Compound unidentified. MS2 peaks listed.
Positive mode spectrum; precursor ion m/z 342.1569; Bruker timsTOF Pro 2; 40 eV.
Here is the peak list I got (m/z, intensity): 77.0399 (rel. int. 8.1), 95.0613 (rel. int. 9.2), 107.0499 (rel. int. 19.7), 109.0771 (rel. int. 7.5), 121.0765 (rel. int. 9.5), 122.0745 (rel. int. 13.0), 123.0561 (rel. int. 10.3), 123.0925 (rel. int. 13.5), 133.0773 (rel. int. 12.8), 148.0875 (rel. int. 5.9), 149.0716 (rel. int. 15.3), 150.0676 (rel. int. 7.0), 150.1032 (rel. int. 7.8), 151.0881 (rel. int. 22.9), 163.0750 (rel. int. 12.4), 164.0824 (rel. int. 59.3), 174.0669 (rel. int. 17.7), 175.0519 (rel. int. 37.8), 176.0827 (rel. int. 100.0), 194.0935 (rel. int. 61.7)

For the [M+H]+ case the neutral comes to 342.1569 - 1.0073 = 341.1496 Da.
Note: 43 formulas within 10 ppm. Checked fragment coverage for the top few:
C14H20FN5O4 -0.9 ppm, 100%
C15H24N3O4P -2.4 ppm, 100%
C17H19N5O3 +2.4 ppm, 100%
C12H20ClN9O +5.0 ppm, 100%
C11H20N9O2P +5.5 ppm, 100%
Tied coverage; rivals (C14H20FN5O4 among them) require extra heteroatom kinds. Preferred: C17H19N5O3, +2.4 ppm, RDBE 11.
Main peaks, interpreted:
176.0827 C9H10N3O+, loss of C8H10N2O2
175.0519 C9H7N2O2+, loss of C8H13N3O
174.0669 C9H8N3O+, loss of C8H12N2O2
164.0824 C8H10N3O+, loss of C9H10N2O2
151.0881 C8H11N2O+, loss of C9H9N3O2
149.0716 C8H9N2O+, loss of C9H11N3O2
107.0499 C7H7O+, loss of C10H13N5O2
So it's COc1cccc(-c2noc(NC3CCOC3c3nccn3C)n2)c1, which fits C17H19N5O3.
